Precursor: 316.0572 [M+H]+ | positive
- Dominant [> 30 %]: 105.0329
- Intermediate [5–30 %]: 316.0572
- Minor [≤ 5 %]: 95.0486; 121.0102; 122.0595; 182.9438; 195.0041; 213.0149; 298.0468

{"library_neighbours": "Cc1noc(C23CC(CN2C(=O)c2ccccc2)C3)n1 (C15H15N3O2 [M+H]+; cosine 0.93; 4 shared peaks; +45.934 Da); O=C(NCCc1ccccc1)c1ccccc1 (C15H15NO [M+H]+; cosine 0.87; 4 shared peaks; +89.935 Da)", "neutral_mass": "315.0500", "formula": "C15H13N3OS2", "fragments": "298.0468 C15H12N3S2+; 195.0041 C8H7N2S2+; 122.0595 C7H8NO+; 105.0329 C7H5O+", "rdbe": "11", "groups": "amide, nitrile, benzene ring, thiophene", "smiles": "Cc1sc(NC(=S)NC(=O)c2ccccc2)c(C#N)c1C", "instrument": "Orbitrap ID-X", "collision_energy": "NCE 30%"}
